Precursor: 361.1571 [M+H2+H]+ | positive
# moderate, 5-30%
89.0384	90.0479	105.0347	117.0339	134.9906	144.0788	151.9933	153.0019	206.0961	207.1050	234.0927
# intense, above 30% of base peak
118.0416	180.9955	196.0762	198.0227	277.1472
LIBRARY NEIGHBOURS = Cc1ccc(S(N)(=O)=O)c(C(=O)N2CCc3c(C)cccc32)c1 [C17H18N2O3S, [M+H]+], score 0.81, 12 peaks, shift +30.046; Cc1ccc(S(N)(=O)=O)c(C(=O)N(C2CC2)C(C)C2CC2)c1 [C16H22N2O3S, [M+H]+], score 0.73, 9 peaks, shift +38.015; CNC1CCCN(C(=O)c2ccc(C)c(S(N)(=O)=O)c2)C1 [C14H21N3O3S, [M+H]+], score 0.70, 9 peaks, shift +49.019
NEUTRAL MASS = 358.1351
CANDIDATE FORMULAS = C17H24F2N2S2 (-2.0 ppm), C19H22N2O3S (-2.6 ppm), C16H20F6O2 (-7.2 ppm), C16H21ClF2N4O (-8.4 ppm); 93 CHNOPSFCl formulas within 10 ppm
FORMULA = C19H22N2O3S
PRECURSOR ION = C19H25N2O3S+
FRAGMENTS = 198.0227 C8H8NO3S+, 180.9955 C8H5O3S+, 118.0416 C8H6O+
RDBE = 10
SMILES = Cc1ccc(S(N)(=O)=O)c(C(=O)N2CC(C(C)C)c3ccccc32)c1
INSTRUMENT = Bruker timsTOF Pro 2
COLLISION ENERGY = 40 eV
CCS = 186.4
